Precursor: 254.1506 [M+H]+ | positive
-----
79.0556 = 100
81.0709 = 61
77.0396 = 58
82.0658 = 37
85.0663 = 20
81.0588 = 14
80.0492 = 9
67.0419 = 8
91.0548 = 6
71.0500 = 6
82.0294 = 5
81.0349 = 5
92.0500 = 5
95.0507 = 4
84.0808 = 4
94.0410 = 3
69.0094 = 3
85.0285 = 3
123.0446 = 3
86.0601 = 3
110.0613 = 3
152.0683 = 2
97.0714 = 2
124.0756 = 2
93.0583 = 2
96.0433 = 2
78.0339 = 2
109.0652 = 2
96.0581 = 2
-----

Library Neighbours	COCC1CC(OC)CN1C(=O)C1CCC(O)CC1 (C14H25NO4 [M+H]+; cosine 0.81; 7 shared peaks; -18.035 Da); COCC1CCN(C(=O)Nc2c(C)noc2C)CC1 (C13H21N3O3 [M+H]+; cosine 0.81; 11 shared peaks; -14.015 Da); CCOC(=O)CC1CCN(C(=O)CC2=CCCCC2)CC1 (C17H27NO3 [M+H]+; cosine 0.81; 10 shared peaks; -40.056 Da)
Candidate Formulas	C12H19N3O3 (+2.7 ppm), C11H24ClNO3 (-4.5 ppm), C12H19F4N (-8.1 ppm), C12H22ClF2N (+9.6 ppm); 9 CHNOPSFCl formulas within 10 ppm
Formula	C12H19N3O3
Fragments	85.0663 C5H9O+; 82.0658 C5H8N+; 81.0709 C6H9+; 81.0588 C5H7N+; 80.0492 C5H6N+; 79.0556 C6H7+; 77.0396 C6H5+; 67.0419 C4H5N+
Smiles	CC(C)c1noc(N2CC(C)C(CC(=O)O)C2)n1
Name	rac-2-[(3R,4R)-4-methyl-1-[3-(propan-2-yl)-1,2,4-oxadiazol-5-yl]pyrrolidin-3-yl]acetic acid
Instrument	Bruker timsTOF Pro 2
Collision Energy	60 eV
Ccs	159.5
